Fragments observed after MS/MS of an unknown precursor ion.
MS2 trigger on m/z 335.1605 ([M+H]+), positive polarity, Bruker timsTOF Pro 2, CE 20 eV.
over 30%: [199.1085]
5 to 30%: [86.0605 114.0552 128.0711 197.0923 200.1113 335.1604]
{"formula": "C17H22N2O5", "smiles": "c12ccc(OC)cc1OCCN(C(=O)C1CN(C(C)=O)CCO1)C2"}
